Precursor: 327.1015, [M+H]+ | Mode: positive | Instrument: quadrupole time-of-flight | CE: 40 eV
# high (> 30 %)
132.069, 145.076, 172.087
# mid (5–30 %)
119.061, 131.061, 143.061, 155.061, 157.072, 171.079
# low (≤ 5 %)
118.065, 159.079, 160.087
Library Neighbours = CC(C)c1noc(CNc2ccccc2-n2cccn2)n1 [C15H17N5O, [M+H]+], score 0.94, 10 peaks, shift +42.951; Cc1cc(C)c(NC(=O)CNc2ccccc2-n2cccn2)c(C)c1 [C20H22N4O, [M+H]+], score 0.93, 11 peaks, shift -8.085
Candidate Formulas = C22H14O3 (-0.2 ppm), C20H16F2S (+0.4 ppm), C17H15ClN4O (+2.4 ppm), C12H20F2N2O2S2 (+2.4 ppm), C14H19ClN4OS (-7.9 ppm); 76 CHNOPSFCl formulas within 10 ppm
Formula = C17H15ClN4O
Groups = amide; aniline nitrogen; benzene ring; pyrazole; aryl chloride
Name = N-(3-chlorophenyl)-2-{[2-(1H-pyrazol-1-yl)phenyl]amino}acetamide
Smiles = n1(-c2ccccc2NCC(=O)Nc2cccc(Cl)c2)cccn1
